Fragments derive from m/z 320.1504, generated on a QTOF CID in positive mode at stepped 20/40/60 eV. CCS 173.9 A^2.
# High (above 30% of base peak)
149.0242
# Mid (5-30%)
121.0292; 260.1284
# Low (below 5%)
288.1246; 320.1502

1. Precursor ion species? [M+H]+
2. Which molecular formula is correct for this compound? C17H21NO5
3. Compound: methyl 1-(1,3-dioxaindane-5-amido)-4-methylcyclohexane-1-carboxylate
4. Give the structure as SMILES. COC(=O)C1(NC(=O)c2ccc3c(c2)OCO3)CCC(C)CC1
